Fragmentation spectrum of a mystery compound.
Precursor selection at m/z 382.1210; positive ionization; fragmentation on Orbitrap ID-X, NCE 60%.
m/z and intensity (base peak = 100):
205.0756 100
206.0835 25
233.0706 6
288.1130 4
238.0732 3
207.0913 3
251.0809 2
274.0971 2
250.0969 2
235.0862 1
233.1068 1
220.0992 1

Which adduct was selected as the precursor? [M+H]+. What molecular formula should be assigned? C20H19N3O3S. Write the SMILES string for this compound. CSCCC(NC(=O)c1cc(-c2ccccn2)nc2ccccc12)C(=O)O.
